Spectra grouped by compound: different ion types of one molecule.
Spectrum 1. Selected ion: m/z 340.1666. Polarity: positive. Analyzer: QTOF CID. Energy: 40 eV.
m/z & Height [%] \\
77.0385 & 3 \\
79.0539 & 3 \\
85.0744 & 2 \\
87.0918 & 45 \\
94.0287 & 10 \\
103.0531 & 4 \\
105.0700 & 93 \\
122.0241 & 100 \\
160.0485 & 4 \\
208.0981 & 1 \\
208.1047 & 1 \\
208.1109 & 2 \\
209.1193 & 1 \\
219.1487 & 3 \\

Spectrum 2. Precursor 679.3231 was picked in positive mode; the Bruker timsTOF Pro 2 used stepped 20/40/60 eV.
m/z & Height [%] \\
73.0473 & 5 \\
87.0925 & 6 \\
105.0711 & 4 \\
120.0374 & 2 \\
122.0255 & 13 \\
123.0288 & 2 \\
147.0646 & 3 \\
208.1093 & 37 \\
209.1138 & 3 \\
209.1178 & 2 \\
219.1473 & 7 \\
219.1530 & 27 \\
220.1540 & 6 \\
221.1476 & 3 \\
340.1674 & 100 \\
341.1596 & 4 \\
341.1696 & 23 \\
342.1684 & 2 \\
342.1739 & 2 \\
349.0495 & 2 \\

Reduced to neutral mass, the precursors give 339.1593 from 340.1666 as [M+H]+, 339.1579 from 679.3231 as [2M+H]+.
1. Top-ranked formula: C19H21N3O3
2. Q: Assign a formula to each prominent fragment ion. from the [M+H]+ precursor, 122.0241 C6H4NO2+; 105.0700 C8H9+; 103.0531 C8H7+; 94.0287 C5H4NO+; 87.0918 C4H11N2+
3. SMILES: Cc1cccc(CC(=O)N2CCN(C(=O)c3ccc(=O)[nH]c3)CC2)c1
